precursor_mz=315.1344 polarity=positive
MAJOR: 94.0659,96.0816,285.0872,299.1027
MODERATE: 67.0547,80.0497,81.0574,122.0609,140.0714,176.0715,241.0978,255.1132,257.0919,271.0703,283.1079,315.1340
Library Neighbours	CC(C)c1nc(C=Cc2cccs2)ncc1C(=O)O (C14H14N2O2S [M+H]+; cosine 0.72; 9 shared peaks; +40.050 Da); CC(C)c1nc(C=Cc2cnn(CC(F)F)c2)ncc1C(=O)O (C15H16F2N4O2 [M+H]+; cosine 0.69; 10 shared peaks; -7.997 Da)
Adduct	[M+H]+
Candidate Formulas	C17H24ClFS (0.0 ppm), C10H18N8O2S (-0.7 ppm), C17H18N2O4 (+1.5 ppm), C16H21F2O2P (+7.6 ppm), C12H24F2N2OS2 (-8.6 ppm); 47 CHNOPSFCl formulas within 10 ppm
Formula	C17H18N2O4
Neutral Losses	CH4O (methanol) to 283.1079
Rdbe	10
Smiles	COc1ccc(C=Cc2ncc(C(=O)O)c(C(C)C)n2)cc1O
Instrument	Bruker timsTOF Pro 2
Collision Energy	40 eV
Ccs	183.2
